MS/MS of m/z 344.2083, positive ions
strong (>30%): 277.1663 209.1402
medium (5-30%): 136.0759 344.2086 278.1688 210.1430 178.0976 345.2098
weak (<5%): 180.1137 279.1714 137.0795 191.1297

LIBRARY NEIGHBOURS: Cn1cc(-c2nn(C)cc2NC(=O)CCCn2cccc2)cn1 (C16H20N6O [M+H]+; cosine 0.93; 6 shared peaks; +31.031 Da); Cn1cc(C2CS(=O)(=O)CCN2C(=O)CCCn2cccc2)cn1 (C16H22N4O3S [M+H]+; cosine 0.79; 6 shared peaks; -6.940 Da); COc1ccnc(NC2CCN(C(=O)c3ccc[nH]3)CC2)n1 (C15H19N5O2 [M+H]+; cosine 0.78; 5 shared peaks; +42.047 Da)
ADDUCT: [M+H]+
NEUTRAL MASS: 343.2008
FORMULA: C18H25N5O2
FRAGMENTS: 277.1663 C14H21N4O2+; 209.1402 C10H17N4O+; 180.1137 C9H14N3O+; 178.0976 C9H12N3O+; 136.0759 C8H10NO+
SMILES: CNC(=O)C1CN(C(=O)CCCn2cccc2)CC1c1cnn(C)c1
NAME: (3R,4S)-N-methyl-4-(1-methyl-1H-pyrazol-4-yl)-1-[4-(1H-pyrrol-1-yl)butanoyl]pyrrolidine-3-carboxamide
INSTRUMENT: Bruker timsTOF Pro 2
COLLISION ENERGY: 20 eV
CCS: 183.4
